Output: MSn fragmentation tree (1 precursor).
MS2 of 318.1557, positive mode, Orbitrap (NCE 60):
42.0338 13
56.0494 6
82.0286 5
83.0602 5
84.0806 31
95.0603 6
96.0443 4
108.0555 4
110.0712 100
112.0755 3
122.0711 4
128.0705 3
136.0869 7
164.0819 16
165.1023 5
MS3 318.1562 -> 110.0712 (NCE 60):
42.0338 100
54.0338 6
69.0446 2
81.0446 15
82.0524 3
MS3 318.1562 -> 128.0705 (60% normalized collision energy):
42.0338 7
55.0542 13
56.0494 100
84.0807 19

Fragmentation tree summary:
C15H20N5O3+ -(C10H12N2O3)-> C5H8N3+
C15H20N5O3+ -(C9H10N4O)-> C6H10NO2+
Question: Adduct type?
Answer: [M+H]+
Question: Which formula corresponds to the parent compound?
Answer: C15H19N5O3
Question: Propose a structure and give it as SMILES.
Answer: Cn1cc(N2CCC(N3C(=O)C4CCCCN4C3=O)C2=O)cn1
